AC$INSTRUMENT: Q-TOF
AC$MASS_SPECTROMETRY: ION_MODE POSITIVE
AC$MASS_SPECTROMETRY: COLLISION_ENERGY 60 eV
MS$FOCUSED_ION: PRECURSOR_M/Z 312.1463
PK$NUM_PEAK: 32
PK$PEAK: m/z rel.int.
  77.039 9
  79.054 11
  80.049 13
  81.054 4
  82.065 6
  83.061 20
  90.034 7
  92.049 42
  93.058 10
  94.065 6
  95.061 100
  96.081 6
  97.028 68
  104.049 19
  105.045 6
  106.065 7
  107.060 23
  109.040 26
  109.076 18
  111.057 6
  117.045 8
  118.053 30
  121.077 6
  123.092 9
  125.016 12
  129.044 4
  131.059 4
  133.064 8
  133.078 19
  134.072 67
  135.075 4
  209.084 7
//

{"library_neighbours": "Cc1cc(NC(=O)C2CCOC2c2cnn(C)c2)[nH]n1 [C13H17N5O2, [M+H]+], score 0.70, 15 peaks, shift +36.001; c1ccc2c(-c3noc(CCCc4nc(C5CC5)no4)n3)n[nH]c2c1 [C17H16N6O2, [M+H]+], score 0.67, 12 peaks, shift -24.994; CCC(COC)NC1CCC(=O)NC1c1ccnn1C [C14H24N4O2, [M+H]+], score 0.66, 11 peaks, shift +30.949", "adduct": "[M+H]+", "formula": "C16H17N5O2", "fragments": "134.072 C7H8N3+, 97.028 C5H5O2+, 95.061 C5H7N2+", "groups": "amide; benzene ring; pyrazole", "smiles": "Cn1cc(C2OCCC2C(=O)Nc2n[nH]c3ccccc23)cn1", "name": "(2S,3S)-N-(1H-indazol-3-yl)-2-(1-methyl-1H-pyrazol-4-yl)oxolane-3-carboxamide"}
